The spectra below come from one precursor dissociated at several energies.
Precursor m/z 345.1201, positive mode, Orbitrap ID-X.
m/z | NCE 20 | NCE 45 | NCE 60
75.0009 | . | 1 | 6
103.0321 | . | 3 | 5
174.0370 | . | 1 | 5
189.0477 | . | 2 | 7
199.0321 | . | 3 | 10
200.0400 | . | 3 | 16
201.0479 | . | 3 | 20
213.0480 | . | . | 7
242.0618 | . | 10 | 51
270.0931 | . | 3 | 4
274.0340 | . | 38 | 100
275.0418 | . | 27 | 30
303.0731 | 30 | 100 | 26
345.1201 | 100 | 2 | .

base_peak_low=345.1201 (C17H21N4S2+); base_peak_high=274.0340 (C12H10N4S2+)
1. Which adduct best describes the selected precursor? [M+H]+
2. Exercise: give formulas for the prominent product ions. 303.0731 C14H15N4S2+; 275.0418 C12H11N4S2+; 274.0340 C12H10N4S2+; 242.0618 C12H10N4S+
3. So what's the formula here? C17H20N4S2
4. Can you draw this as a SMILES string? CCn1c(SC(C)C)nnc1-c1cc(-c2ccccc2)sc1N
